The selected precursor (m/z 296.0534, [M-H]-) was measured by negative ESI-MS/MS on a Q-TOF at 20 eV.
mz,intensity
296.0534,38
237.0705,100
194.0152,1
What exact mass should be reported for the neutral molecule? 297.0606
Possible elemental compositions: C12H15N3O2S2 (+0.4 ppm), C11H17ClFNO3S (+1.7 ppm), C9H16NO8P (-2.3 ppm), C11H12ClN5O3 (-7.4 ppm); 54 CHNOPSFCl formulas within 10 ppm
Q: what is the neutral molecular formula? C12H15N3O2S2
Number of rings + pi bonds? 7
Connectivity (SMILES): CC(C)Cc1ccc(S(=O)(=O)Nc2nncs2)cc1
Any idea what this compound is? 4-(2-methylpropyl)-N-(1,3,4-thiadiazol-2-yl)benzene-1-sulfonamide
